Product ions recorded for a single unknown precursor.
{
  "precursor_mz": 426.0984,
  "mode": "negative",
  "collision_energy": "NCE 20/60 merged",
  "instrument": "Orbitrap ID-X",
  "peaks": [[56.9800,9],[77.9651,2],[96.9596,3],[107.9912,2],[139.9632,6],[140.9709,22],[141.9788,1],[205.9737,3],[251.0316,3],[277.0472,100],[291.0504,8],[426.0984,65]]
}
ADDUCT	[M-H]-
FORMULA	C18H25N3O3S3
SMILES	CCC(C)(C)NS(=O)(=O)c1cc(-c2nc(C)c(C(=O)N3CCCC3)s2)cs1
NAME	4-[4-METHYL-5-(PYRROLIDINE-1-CARBONYL)-1,3-THIAZOL-2-YL]-N-(2-METHYLBUTAN-2-YL)THIOPHENE-2-SULFONAMIDE
